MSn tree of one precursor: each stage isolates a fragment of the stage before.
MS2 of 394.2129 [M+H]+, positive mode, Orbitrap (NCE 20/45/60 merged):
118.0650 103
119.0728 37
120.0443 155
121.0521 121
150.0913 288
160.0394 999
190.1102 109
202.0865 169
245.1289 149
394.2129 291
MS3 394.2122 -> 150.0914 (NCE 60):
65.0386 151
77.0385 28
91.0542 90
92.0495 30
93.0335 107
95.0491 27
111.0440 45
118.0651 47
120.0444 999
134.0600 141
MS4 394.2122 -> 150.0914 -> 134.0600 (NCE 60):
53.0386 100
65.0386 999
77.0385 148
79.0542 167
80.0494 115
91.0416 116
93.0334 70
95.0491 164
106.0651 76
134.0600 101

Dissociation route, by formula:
C23H28N3O3+ -(C14H16N2O2)-> C9H12NO+ -(CH4)-> C8H8NO+
FORMULA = C23H27N3O3
CLASS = Diazinanes / Piperazines
SMILES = C(CCN1C(=O)c2ccccc2C1=O)CN1CCN(c2ccccc2OC)CC1
